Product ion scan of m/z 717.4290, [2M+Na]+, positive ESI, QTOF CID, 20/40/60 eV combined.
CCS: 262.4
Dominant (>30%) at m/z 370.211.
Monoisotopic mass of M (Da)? 347.2209
Formula: C19H29N3O3
Label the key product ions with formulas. 370.211 C19H29N3NaO3+
